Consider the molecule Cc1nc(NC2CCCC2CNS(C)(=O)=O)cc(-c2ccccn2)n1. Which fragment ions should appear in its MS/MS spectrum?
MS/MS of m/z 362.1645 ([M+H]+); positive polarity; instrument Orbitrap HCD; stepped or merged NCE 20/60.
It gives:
tall (30-100%): 170.0712 187.0977 362.1640. medium (5-30%): 81.0697 105.0446 108.0112 129.0446 146.0711 186.0900. short (0-5%): 79.0540 159.0789 253.1446.
